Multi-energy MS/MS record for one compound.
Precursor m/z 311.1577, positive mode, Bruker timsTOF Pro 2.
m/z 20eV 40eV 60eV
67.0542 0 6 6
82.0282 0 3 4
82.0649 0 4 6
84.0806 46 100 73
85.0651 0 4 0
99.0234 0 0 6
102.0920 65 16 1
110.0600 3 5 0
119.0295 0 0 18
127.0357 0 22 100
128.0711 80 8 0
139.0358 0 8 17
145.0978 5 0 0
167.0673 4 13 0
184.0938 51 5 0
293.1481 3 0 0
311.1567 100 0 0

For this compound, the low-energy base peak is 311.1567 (C16H21F2N2O2+) and the high-energy base peak is 127.0357 (C7H5F2+).
The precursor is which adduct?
[M+H]+
Composition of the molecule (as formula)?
C16H20F2N2O2
What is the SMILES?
O=C(NCC1(c2ccc(F)cc2F)CC1)N1CCCC(O)C1
Compound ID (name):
N-{[1-(2,4-difluorophenyl)cyclopropyl]methyl}-3-hydroxypiperidine-1-carboxamide
